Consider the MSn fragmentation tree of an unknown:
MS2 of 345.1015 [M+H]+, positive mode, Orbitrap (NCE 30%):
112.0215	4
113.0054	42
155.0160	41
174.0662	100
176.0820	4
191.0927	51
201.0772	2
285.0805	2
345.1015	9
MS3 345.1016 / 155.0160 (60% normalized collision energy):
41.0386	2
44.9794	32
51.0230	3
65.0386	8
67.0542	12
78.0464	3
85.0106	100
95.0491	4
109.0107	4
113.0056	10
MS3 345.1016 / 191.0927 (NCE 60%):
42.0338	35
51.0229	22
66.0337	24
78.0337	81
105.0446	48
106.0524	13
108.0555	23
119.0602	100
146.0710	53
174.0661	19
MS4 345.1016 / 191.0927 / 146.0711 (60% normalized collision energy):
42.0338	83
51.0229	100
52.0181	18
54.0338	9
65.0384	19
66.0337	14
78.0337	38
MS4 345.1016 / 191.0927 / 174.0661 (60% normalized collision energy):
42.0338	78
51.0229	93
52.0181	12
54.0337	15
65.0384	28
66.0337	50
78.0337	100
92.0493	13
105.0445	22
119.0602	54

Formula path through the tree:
C16H17N4O3S+, minus C9H10N4O gives C7H7O2S+
C16H17N4O3S+, minus C7H6O2S gives C9H11N4O+, minus CH3NO gives C8H8N3+
C16H17N4O3S+, minus C7H6O2S gives C9H11N4O+, minus H3N gives C9H8N3O+
FORMULA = C16H16N4O3S
SMILES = Cc1cc2ncc(C(=O)NC(CC(=O)O)c3cccs3)c(C)n2n1
